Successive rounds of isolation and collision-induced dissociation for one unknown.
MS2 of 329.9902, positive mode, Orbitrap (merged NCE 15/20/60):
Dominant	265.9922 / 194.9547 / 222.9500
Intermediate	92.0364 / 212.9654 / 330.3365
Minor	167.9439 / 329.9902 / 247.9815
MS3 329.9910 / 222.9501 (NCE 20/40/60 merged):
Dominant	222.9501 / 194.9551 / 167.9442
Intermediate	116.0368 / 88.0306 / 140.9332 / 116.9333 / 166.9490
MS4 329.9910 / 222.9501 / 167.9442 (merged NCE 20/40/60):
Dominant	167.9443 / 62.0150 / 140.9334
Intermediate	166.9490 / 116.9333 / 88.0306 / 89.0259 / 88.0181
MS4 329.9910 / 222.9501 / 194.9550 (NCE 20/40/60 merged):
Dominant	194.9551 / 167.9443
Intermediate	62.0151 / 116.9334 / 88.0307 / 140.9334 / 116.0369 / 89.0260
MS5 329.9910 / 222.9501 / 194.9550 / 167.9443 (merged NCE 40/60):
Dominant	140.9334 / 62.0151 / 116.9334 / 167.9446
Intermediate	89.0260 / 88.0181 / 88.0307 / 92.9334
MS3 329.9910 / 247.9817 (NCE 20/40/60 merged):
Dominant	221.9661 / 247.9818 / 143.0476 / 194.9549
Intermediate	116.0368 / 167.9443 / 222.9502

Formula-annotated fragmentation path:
C11H13BrN3O2S+, minus C3H9NOS gives C8H4BrN2O+, minus C2HNO gives C6H3BrN+
C11H13BrN3O2S+, minus C3H9NOS gives C8H4BrN2O+, minus CO gives C7H4BrN2+, minus CHN gives C6H3BrN+
C11H13BrN3O2S+, minus CH6O2S gives C10H7BrN3+
{"adduct": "[M+H]+", "formula": "C11H12BrN3O2S", "smiles": "C[S+]([O-])CCNC(=O)c1ccc2c(Br)cnn2c1"}
